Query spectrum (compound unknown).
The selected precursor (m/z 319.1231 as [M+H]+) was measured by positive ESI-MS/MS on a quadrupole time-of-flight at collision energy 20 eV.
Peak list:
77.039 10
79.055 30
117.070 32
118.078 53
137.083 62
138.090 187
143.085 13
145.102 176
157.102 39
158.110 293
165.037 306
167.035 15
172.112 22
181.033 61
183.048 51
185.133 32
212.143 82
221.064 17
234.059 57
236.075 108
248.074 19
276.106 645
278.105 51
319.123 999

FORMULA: C15H18N4O2S
GROUPS: benzene ring
SMILES: CC(c1nnnn1C1CC1)S(=O)(=O)c1ccc2c(c1)CCC2
